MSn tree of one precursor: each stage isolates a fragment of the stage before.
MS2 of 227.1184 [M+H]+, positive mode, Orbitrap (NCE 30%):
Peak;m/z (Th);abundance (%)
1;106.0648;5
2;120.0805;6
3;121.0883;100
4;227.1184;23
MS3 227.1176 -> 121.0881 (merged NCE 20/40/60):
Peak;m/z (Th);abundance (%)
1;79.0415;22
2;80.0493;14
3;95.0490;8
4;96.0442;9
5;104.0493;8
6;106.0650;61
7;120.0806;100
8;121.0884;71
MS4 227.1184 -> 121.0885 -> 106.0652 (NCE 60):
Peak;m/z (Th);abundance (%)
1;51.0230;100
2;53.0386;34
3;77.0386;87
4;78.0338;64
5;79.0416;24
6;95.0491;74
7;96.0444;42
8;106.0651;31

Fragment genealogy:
C14H15N2O+ -(C6H4NO)-> C8H11N+ -(CH3)-> C7H8N+
Q: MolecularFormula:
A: C14H14N2O
Q: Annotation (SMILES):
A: CC(C)(C(=O)c1cccnc1)c1cccnc1
Q: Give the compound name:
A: metyrapone
